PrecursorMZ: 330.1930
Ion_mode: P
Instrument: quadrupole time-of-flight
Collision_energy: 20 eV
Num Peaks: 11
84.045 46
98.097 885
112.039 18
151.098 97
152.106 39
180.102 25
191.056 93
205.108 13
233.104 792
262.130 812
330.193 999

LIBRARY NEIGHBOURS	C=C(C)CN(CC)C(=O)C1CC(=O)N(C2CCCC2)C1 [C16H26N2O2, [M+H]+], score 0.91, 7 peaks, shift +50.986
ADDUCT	[M+H]+
FORMULA	C17H23N5O2
FRAGMENTS	262.130 C12H16N5O2+; 233.104 C11H13N4O2+; 191.056 C8H7N4O2+; 151.098 C7H11N4+; 98.097 C6H12N+
SMILES	CC(C)n1cc(C#N)c(NC(=O)C2CC(=O)N(C3CCCC3)C2)n1
